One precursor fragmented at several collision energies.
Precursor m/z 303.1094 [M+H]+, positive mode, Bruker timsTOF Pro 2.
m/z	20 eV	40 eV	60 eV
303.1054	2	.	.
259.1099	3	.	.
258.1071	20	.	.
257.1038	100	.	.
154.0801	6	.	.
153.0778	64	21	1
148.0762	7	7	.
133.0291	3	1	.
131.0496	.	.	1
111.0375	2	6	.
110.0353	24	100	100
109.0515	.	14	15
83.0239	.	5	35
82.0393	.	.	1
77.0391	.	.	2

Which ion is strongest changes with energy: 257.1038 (C13H13N4O2+) at the low end, 110.0353 (C4H4N3O+) at the high end.
1. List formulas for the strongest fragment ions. 257.1038 C13H13N4O2+; 153.0778 C6H9N4O+; 110.0353 C4H4N3O+; 109.0515 C4H5N4+
2. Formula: C14H14N4O4
3. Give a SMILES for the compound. Cn1ncc(C(=O)N2CCOc3ccccc3C2C(=O)O)n1
